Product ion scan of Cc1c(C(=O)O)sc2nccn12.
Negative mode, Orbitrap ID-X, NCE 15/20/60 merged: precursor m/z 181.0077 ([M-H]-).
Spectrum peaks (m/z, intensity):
137.0172, 100 / 97.9943, 65 / 70.9835, 6 / 57.9754, 6
